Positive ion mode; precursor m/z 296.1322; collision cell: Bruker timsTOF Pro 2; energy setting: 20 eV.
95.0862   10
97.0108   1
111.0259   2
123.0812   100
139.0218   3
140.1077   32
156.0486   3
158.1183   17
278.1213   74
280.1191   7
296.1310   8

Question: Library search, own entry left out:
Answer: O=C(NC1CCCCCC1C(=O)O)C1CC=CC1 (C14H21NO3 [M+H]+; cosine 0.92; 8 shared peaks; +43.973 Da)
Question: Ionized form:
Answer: [M+H]+
Question: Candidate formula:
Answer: C15H21NO3S
Question: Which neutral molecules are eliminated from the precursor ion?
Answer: H2O (water) to 278.1213
Question: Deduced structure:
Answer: O=C(CCc1ccsc1)NC1CCCCCC1C(=O)O
